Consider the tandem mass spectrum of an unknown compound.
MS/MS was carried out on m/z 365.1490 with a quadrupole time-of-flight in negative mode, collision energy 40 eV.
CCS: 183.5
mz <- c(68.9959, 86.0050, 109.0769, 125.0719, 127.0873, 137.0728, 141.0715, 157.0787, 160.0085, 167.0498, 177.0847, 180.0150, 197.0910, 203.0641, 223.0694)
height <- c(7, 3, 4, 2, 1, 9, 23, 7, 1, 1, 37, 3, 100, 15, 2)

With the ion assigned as [M-H]-, the free molecule has mass 365.1490 + 1.0073 = 366.1563.
83 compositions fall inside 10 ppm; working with C19H21F3N2O2 (+2.1 ppm; RDBE 9).
Annotated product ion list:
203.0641 C8H9F2N2O2-, loss of C11H11F
197.0910 C7H12F3N2O-, loss of C12H8O
177.0847 C7H11F2N2O-, loss of C12H9FO
157.0787 C7H10FN2O-, loss of C12H10F2O
141.0715 C11H9-, loss of C8H11F3N2O2
109.0769 C6H9N2-, loss of C13H11F3O2
68.9959 CF3-, loss of C18H20N2O2
Substructure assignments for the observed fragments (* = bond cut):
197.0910 *NC(C(=O)NCC(F)(F)F)C(C)C
141.0715 *Cc1cccc2ccccc12
68.9959 *C(F)(F)F
Final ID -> O=C(Cc1cccc2ccccc12)NC(C(=O)NCC(F)(F)F)C(C)C | C19H21F3N2O2
Note: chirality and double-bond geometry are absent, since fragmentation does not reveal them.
